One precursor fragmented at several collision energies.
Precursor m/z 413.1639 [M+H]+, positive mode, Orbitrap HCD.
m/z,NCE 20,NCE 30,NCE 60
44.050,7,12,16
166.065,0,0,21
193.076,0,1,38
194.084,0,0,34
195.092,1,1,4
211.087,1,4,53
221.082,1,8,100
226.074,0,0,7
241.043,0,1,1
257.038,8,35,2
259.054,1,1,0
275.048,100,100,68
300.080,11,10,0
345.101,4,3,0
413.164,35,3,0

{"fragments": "300.080 C15H14N3O2S+; 257.038 C13H9N2O2S+; 193.076 C13H9N2+; 44.050 C2H6N+", "formula": "C21H24N4O3S", "class": "Phenylbenzimidazoles", "smiles": "CN(CC(=O)NC1CCCC1)S(=O)(=O)c1ccc2nc(-c3ccccc3)[nH]c2c1", "name": "N-CYCLOPENTYL-2-(N-METHYL2-PHENYL-1H-1,3-BENZODIAZOLE-5-SULFONAMIDO)ACETAMIDE"}
